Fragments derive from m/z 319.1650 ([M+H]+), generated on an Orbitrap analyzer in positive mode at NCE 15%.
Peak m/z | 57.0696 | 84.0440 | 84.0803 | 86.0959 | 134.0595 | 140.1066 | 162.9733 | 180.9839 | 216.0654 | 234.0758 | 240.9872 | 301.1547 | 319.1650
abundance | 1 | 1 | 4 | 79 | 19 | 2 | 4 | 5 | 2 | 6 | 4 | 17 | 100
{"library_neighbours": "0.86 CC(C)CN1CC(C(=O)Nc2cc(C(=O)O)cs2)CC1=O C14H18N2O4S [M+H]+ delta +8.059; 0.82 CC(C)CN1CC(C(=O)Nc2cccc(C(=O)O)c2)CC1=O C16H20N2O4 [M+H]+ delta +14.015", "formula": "C17H22N2O4", "smiles": "Cc1ccc(NC(=O)C2CC(=O)N(CC(C)C)C2)cc1C(=O)O"}
